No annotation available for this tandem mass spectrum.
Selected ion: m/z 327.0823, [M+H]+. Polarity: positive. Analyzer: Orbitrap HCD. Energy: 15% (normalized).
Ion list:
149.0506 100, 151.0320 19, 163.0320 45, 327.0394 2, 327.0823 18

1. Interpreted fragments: 163.0320 C8H7N2S+, 151.0320 C7H7N2S+
2. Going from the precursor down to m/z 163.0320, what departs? C7H5FN4
3. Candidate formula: C15H11FN6S
4. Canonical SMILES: Fc1ccc(-n2nnnc2CSc2nc3ccccc3[nH]2)cc1
